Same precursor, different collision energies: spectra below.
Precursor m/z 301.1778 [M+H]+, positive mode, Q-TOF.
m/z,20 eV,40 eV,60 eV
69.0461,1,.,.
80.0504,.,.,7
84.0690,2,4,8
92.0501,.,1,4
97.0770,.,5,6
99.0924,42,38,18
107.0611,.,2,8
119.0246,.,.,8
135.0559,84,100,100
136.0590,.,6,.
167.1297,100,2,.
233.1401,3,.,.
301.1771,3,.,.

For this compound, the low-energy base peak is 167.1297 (C8H15N4+) and the high-energy base peak is 135.0559 (C7H7N2O+).
{"fragments": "167.1297 C8H15N4+, 135.0559 C7H7N2O+, 99.0924 C5H11N2+", "formula": "C15H20N6O", "smiles": "Cc1cncc(NC(=O)N2CCN(C)C(c3ncc[nH]3)C2)c1"}
